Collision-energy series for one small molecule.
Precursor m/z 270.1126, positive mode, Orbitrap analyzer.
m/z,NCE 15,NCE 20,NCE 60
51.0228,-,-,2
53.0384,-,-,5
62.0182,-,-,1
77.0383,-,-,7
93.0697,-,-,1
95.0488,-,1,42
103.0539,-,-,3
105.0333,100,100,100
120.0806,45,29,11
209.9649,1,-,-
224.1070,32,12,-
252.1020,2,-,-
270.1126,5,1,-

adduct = [M+H]+
formula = C16H15NO3
smiles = O=C(NC(Cc1ccccc1)C(=O)O)c1ccccc1
name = N-Benzoyl-l-phenylalanine
reported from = Penicillium brevicompactum
